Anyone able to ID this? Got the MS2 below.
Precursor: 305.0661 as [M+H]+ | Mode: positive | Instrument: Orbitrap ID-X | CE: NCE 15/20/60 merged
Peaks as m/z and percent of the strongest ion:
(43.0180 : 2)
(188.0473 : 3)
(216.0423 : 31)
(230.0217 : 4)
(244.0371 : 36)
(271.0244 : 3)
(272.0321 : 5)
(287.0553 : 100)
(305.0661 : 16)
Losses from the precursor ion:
H2O (water) to 287.0553
Assigned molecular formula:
C15H12O7
Deduced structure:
COc1cc2oc3c(c(=O)c2c(C(=O)O)c1O)COC(C)=C3
